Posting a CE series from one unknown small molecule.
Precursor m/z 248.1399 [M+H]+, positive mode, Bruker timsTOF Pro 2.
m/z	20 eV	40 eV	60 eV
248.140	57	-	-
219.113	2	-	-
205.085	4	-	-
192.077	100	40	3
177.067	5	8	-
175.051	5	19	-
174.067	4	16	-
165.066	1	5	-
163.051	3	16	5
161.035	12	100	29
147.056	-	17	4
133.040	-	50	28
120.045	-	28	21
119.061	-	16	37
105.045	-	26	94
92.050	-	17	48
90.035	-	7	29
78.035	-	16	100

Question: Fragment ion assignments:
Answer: 192.077 C9H10N3O2+, 175.051 C9H7N2O2+, 174.067 C9H8N3O+, 163.051 C8H7N2O2+, 161.035 C8H5N2O2+, 147.056 C8H7N2O+, 133.040 C7H5N2O+, 119.061 C7H7N2+
Question: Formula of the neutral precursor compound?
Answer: C13H17N3O2
Question: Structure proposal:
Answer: Cc1cc(C(=O)NCC(C)C)c2c(C)noc2n1
